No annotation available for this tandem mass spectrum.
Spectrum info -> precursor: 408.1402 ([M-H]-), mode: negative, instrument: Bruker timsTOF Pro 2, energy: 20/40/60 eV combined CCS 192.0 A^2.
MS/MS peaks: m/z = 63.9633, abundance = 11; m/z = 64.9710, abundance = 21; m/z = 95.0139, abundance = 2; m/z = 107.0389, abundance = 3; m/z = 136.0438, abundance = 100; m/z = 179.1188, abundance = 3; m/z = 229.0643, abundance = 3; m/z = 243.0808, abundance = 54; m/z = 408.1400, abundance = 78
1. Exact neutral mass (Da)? 409.1472
2. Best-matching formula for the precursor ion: C19H23FN3O4S-
3. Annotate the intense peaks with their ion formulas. 243.0808 C10H15N2O3S-, 229.0643 C9H13N2O3S-, 136.0438 C4H10NO2S-, 64.9710 HO2S-, 63.9633 O2S-
4. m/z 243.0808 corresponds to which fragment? C10H15N2O3S-
5. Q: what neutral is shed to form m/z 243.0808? C9H8FNO
6. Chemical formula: C19H24FN3O4S
7. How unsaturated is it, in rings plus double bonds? 9
8. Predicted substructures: amide; sulfonamide; benzene ring; pyridine; aryl fluoride
9. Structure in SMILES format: CCN(CC)S(=O)(=O)c1ccc(=O)n(CC(=O)NCCc2ccc(F)cc2)c1
